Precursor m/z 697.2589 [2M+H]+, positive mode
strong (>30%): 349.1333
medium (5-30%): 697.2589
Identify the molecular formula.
C16H20N4O3S
Double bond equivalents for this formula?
9
Instrument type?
Bruker timsTOF Pro 2
Which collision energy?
20 eV
CCS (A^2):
263.2
